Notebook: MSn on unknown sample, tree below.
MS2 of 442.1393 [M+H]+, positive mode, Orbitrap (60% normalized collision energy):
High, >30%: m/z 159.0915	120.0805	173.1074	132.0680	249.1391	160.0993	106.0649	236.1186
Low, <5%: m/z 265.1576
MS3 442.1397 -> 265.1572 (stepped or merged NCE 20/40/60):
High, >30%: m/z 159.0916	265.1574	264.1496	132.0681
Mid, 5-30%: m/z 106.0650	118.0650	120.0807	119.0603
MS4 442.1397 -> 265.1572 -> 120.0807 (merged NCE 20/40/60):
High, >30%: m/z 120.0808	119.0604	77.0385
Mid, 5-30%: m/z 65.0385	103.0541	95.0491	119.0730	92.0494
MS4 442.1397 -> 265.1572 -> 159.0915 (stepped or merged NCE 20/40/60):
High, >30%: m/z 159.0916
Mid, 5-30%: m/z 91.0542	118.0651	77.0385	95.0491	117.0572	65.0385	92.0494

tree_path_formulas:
C23H22F2N3O2S+ -(C6H3F2O2S)-> C17H19N3+ -(C9H9N2)-> C8H10N+
C23H22F2N3O2S+ -(C6H3F2O2S)-> C17H19N3+ -(C7H8N)-> C10H11N2+
Based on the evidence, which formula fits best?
C23H21F2N3O2S
Proposed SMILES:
c1ccc(CCc2nc3ccccc3n2CC)c(NS(=O)(=O)c2cc(F)ccc2F)c1
Best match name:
N-{2-[2-(1-ETHYL-1H-1,3-BENZODIAZOL-2-YL)ETHYL]PHENYL}-2,5-DIFLUOROBENZENE-1-SULFONAMIDE
